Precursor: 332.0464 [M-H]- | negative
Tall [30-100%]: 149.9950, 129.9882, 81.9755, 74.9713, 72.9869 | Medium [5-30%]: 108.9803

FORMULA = C11H13F2N5OS2
SMILES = Cc1cnc(C(C)(C)NC(=O)Nc2nnc(C(F)F)s2)s1
INSTRUMENT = Bruker timsTOF Pro 2
COLLISION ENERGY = 60 eV
CCS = 176.3
